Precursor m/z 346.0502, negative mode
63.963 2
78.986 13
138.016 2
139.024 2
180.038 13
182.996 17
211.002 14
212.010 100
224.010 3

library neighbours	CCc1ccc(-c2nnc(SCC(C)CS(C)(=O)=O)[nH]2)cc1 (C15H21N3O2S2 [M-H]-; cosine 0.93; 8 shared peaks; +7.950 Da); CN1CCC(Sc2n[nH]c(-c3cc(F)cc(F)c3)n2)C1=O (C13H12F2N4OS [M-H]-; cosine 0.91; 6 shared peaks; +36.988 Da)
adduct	[M-H]-
neutral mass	347.0574
formula	C13H15F2N3O2S2
smiles	CC(CSc1n[nH]c(-c2cc(F)cc(F)c2)n1)CS(C)(=O)=O
name	5-(3,5-difluorophenyl)-3-[(3-methanesulfonyl-2-methylpropyl)sulfanyl]-1H-1,2,4-triazole
instrument	Bruker timsTOF Pro 2
collision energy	40 eV
ccs	174.1
